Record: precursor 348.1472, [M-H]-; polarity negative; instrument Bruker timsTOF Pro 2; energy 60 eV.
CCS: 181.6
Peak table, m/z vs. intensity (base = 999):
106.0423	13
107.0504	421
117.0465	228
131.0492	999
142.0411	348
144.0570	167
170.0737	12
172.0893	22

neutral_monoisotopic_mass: 349.1539
Formula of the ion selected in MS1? C19H18N5O2-
Can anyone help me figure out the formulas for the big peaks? 142.0411 C8H4N3-; 131.0492 C9H7O-; 107.0504 C7H7O-
What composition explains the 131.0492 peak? C9H7O-
Anyone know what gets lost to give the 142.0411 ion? C11H14N2O2
Neutral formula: C19H19N5O2
DBE: 13
Functional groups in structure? amide, benzene ring
Q: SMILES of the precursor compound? C1CC1n1nnnc1-c1ccccc1NC(=O)COc1ccc(C)cc1
